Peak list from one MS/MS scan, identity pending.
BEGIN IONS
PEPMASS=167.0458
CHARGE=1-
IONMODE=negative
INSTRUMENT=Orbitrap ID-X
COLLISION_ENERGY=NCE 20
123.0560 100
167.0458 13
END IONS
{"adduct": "[M-H]-", "formula": "C7H8N2O3", "smiles": "Cc1n[nH]c(=O)c(C(=O)O)c1C"}
